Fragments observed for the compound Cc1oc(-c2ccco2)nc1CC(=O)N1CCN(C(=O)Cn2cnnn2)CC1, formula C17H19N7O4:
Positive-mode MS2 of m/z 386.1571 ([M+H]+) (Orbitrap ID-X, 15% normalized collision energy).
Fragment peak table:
386.1575=0.750 [C17H20N7O4+];358.1509=0.954;341.1246=0.022;331.1412=0.022;315.1464=0.022;276.1349=0.144 [C14H18N3O3+];274.1190=0.045 [C14H16N3O3+];233.0925=0.108 [C12H13N2O3+];190.0500=0.710 [C10H8NO3+];169.1085=1.000;162.0552=0.110 [C9H8NO2+];152.0819=0.086;126.0662=0.039;87.0916=0.052 [C4H11N2+];70.0650=0.036 [C4H8N+]
